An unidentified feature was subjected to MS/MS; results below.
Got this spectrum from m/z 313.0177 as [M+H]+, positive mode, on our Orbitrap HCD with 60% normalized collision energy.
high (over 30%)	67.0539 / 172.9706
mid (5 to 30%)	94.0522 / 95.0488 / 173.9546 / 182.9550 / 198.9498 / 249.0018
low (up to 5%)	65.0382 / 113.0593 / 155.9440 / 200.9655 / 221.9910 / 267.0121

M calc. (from [M+H]+): 313.0177 - 1.0073 = 312.0104 Da
Allowing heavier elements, C12H13BrN2O3 fits at -1.7 ppm (RDBE 7).
Assigned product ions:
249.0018 C11H10BrN2+, loss of CH4O3
198.9498 C6H4BrN2O+, loss of C6H10O2
182.9550 C6H4BrN2+, loss of C6H10O3
172.9706 C5H6BrN2+, loss of C7H8O3
95.0488 C6H7O+, loss of C6H7BrN2O2
94.0522 C5H6N2+, loss of C7H8BrO3
67.0539 C5H7+, loss of C7H7BrN2O3
Portions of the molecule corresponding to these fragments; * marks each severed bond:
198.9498 *C(=O)Nc1ccc(Br)cn1
172.9706 *Nc1ccc(Br)cn1
94.0522 *Nc1ccc(*)cn1
67.0539 *C1CCC(*)C1
The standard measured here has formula C12H13BrN2O3 and structure C1C(C(=O)O)CCC1C(=O)Nc1ccc(Br)cn1.
